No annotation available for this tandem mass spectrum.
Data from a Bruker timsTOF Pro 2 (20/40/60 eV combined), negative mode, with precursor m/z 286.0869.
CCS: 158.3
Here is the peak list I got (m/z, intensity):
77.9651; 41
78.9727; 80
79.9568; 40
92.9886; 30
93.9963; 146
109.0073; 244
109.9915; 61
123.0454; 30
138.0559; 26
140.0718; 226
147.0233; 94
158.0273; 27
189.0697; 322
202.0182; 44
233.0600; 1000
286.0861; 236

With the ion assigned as [M-H]-, the free molecule has mass 286.0869 + 1.0073 = 287.0942.
A 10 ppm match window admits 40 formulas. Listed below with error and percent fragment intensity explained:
C9H11F2N7O2 -0.2 ppm, 72%
C11H17N3O4S +0.7 ppm, 100%
C10H15FN5O2P -2.0 ppm, 75%
C8H18FN3O5S -3.3 ppm, 96%
Note: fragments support C11H17N3O4S best. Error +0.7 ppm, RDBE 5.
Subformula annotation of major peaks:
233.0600 C8H13N2O4S-, loss of C3H3N
189.0697 C7H13N2O2S-, loss of C4H3NO2
147.0233 C4H7N2O2S-, loss of C7H9NO2
140.0718 C7H10NO2-, loss of C4H6N2O2S
109.0073 CH5N2O2S-, loss of C10H11NO2
93.9963 CH4NO2S-, loss of C10H12N2O2
78.9727 HNO2S-, loss of C11H15N2O2
These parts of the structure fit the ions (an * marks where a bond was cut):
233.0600 *N(C)S(=O)(=O)N1CC2CC1(C(=O)O)C2C
189.0697 *N(C)S(=O)(=O)N1CC2CC1(*)C2C
147.0233 *S(=O)(=O)N(C)CCC#N
140.0718 *N1CC2CC1(C(=O)O)C2C
The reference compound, CC1C2CN(S(=O)(=O)N(C)CCC#N)C1(C(=O)O)C2, has the formula C11H17N3O4S.
